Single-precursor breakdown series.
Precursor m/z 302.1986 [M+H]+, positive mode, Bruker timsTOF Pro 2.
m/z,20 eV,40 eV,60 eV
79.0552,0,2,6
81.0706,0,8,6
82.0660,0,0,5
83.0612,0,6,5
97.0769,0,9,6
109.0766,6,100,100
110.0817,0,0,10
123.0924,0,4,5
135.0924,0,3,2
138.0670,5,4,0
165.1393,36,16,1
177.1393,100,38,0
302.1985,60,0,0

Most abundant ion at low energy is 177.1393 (C11H17N2+); at high energy it is 109.0766 (C6H9N2+).
Which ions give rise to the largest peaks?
177.1393 C11H17N2+, 165.1393 C10H17N2+, 109.0766 C6H9N2+
Elemental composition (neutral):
C16H23N5O
Report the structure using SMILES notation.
COc1cc(NCc2cn(C)nc2C2CCCCC2)ncn1
